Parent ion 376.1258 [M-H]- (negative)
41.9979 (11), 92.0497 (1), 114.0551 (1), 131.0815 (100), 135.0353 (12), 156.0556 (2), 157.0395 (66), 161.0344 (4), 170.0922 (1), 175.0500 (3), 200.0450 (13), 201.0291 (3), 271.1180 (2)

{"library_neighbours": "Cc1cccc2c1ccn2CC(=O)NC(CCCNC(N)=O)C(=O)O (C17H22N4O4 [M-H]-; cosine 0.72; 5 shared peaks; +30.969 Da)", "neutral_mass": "377.1335", "candidate_formulas": "C16H19N5O6 (-1.2 ppm), C14H19ClF3N7 (-3.1 ppm), C18H29Cl2NOS (-4.3 ppm); 48 CHNOPSFCl formulas within 5 ppm", "formula": "C16H19N5O6", "diagnostic_ions": "41.9979 = cyanate", "class": "Carboxylic acids and derivatives", "groups": "carboxylic acid; amide; urea; benzene ring; pyrimidine", "smiles": "NC(=O)NCCCC(NC(=O)Cn1c(=O)[nH]c2ccccc2c1=O)C(=O)O", "instrument": "Orbitrap ID-X", "collision_energy": "60% (normalized)"}
